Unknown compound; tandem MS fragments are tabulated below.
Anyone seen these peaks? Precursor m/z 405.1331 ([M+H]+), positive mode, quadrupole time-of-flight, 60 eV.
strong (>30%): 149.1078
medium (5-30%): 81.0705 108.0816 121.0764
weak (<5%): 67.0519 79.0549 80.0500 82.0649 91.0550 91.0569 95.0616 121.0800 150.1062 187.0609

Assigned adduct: [M+H]+. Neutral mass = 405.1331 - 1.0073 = 404.1258 Da.
Elemental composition C17H20N6O4S (-2.1 ppm, RDBE 11), picked from 184 formulas within 10 ppm.
Sub-formulas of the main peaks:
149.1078 C9H13N2+, loss of C8H8N4O4S
121.0764 C7H9N2+, loss of C10H12N4O4S
Annotation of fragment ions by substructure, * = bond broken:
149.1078 *Cc1nc(C)n2c1CCCC2
121.0764 *c1nc(*)n2c1CCCC2
Everything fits Cc1nc(CNS(=O)(=O)c2cnc3c(c2)c(=O)[nH]c(=O)n3C)c2n1CCCC2, a C17H20N6O4S molecule.
